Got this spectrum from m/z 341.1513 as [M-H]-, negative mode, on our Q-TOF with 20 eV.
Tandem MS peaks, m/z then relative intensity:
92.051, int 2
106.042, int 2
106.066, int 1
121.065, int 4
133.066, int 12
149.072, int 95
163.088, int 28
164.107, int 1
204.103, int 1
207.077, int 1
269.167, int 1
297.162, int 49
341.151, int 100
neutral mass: 342.1580
precursor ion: C19H21N2O4-
neutral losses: CO2 (carbon dioxide) to 297.162
formula: C19H22N2O4
groups: carboxylic acid; amide; methoxy; benzene ring; pyridine
smiles: COc1ccccc1CC(C)N(C)C(=O)c1ccc(C(=O)O)c(C)n1
